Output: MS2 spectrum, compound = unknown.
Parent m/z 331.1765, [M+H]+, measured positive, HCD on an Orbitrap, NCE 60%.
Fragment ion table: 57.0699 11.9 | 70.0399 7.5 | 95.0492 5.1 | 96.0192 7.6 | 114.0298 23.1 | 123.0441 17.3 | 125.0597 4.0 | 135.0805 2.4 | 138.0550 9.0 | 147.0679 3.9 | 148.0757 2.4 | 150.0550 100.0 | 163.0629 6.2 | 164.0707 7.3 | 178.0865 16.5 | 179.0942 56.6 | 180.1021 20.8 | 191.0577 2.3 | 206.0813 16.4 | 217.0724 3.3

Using [M+H]+, the arithmetic 331.1765 - 1.0073 gives 330.1692 Da for M.
The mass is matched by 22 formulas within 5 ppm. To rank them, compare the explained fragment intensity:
C17H22N4O3 +0.1 ppm, 100%
C14H23FN4O4 -3.4 ppm, 94%
C10H22N10OS -2.0 ppm, 93%
The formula C17H22N4O3 best accounts for the observed fragments, at +0.1 ppm and RDBE 9.
Can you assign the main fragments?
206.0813 C11H12NO3+, loss of C6H11N3
180.1021 C10H14NO2+, loss of C7H9N3O
179.0942 C10H13NO2+, loss of C7H10N3O
178.0865 C10H12NO2+, loss of C7H11N3O
150.0550 C8H8NO2+, loss of C9H15N3O
123.0441 C7H7O2+, loss of C10H16N4O
57.0699 C4H9+, loss of C13H14N4O3; butyl cation
Substructures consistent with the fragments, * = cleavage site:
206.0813 *C(=O)N1CC(C)Oc2ccc(OC)cc21
180.1021 *N1CC(C)Oc2ccc(OC)cc21
179.0942 *N1CC(C)Oc2ccc(OC)cc21
178.0865 *N1CC(C)Oc2ccc(OC)cc21
With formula C17H22N4O3, the structure that explains the spectrum is c12ccc(OC)cc1N(C(=O)c1ncn(C(C)(C)C)n1)CC(C)O2.
